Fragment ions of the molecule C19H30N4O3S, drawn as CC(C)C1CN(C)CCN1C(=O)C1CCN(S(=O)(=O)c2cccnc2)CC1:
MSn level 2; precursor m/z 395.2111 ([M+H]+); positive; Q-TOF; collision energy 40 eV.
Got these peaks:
mass	int	Annotation
78.0342	169	C5H4N+
82.0654	99	C5H8N+
100.1128	89	C6H14N+
141.1391	74	C8H17N2+
141.9962	166	C5H4NO2S+
143.1548	999	C8H19N2+
171.0230	481
225.0700	646
227.0660	45
253.0649	57
296.1073	66	C13H18N3O3S+
310.1219	43	C14H20N3O3S+
Collision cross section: 187.7
